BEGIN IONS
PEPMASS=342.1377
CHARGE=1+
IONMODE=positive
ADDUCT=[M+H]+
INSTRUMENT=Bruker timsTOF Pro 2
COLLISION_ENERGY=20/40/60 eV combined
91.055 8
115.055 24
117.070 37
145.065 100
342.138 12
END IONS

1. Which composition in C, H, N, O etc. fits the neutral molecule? C19H20ClN3O
2. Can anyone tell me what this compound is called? 1-(3-chloropyridin-2-yl)-4-(2,3-dihydro-1H-indene-4-carbonyl)piperazine
3. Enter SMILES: O=C(c1cccc2c1CCC2)N1CCN(c2ncccc2Cl)CC1
